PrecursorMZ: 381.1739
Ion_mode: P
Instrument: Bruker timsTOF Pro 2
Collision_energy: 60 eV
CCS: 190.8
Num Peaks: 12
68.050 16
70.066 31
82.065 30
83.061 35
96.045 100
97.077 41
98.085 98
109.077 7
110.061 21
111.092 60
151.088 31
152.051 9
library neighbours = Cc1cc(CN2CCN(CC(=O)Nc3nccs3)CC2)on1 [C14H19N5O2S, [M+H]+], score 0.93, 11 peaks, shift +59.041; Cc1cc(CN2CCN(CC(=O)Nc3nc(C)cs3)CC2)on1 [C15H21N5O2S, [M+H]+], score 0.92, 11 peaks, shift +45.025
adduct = [M+H]+
candidate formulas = C18H22F2N4O3 (+1.6 ppm), C22H30Cl2O (-2.0 ppm), C26H21FN2 (-5.9 ppm); 87 CHNOPSFCl formulas within 10 ppm
formula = C18H22F2N4O3
fragments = 111.092 C6H11N2+, 98.085 C5H10N2+, 97.077 C5H9N2+
groups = amide, tertiary amine, benzene ring, piperazine
smiles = Cc1cc(CN2CCN(CC(=O)Nc3ccccc3OC(F)F)CC2)on1
